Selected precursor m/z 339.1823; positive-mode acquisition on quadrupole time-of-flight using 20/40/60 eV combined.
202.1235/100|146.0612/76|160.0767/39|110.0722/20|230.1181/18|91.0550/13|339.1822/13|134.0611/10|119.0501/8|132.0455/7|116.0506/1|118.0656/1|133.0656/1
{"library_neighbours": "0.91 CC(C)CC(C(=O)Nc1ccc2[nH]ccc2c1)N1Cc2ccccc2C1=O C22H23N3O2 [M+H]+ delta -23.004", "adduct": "[M+H]+", "candidate_formulas": "C11H24ClFN8O (+1.4 ppm), C19H22N4O2 (+2.2 ppm), C15H27FO7 (+2.8 ppm), C16H32ClO3P (-8.1 ppm), C12H27N4O5P (+9.2 ppm); 38 CHNOPSFCl formulas within 10 ppm", "formula": "C19H22N4O2", "fragments": "230.1181 C14H16NO2+; 202.1235 C13H16NO+; 160.0767 C10H10NO+; 146.0612 C9H8NO+; 110.0722 C5H8N3+", "smiles": "c12ccccc1C(=O)N(C(CC(C)C)C(=O)Nc1ccnnc1C)C2"}
